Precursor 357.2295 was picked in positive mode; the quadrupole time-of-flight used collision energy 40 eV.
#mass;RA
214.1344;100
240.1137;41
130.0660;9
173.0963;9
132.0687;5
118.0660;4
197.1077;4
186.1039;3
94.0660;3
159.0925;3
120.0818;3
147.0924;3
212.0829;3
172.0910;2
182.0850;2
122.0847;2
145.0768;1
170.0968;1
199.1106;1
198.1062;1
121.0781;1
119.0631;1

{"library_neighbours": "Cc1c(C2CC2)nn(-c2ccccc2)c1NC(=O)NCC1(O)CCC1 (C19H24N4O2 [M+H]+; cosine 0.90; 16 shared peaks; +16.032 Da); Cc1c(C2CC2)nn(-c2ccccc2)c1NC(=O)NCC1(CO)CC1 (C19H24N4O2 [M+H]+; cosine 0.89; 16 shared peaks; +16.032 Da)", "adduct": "[M+H]+", "neutral_mass": "356.2212", "formula": "C20H28N4O2", "fragments": "240.1137 C14H14N3O+; 214.1344 C13H16N3+; 197.1077 C13H13N2+; 186.1039 C11H12N3+; 159.0925 C10H11N2+; 94.0660 C6H8N+", "smiles": "CCCC(C)(CO)NC(=O)Nc1c(C)c(C2CC2)nn1-c1ccccc1"}
